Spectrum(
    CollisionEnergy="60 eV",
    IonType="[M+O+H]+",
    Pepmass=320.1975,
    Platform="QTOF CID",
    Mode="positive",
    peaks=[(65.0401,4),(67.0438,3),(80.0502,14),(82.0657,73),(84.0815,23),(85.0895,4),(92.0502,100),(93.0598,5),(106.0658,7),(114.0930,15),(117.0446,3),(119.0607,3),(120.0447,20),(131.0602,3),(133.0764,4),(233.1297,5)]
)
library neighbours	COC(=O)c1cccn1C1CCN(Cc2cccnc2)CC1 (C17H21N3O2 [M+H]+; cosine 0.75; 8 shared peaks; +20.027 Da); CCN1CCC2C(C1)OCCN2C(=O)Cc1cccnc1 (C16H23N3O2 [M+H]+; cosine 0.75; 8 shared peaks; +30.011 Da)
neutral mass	303.1947
formula	C17H25N3O2
smiles	COC1CC(CN2CCCC2)N(C(=O)Cc2cccnc2)C1
